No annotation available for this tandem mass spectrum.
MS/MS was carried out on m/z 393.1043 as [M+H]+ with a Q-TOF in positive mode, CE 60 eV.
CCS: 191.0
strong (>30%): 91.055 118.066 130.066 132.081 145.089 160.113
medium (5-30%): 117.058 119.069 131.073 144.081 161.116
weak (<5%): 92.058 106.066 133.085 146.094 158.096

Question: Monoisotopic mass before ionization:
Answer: 392.0961
Question: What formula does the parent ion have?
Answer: C19H22ClN2O3S+
Question: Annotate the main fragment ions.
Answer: 160.113 C11H14N+, 132.081 C9H10N+, 118.066 C8H8N+
Question: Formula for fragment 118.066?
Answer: C8H8N+
Question: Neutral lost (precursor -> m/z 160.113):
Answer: C8H8ClNO3S
Question: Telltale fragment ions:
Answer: 91.055 = benzyl/tropylium
Question: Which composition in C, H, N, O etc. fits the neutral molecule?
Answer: C19H21ClN2O3S
Question: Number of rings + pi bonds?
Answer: 10
Question: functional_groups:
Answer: amide, aniline nitrogen, benzene ring, aryl chloride
Question: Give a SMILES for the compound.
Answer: CC1CCc2ccccc2N1CC(=O)Nc1cc(S(C)(=O)=O)ccc1Cl
Question: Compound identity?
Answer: N-(2-chloro-5-methanesulfonylphenyl)-2-(2-methyl-1,2,3,4-tetrahydroquinolin-1-yl)acetamide
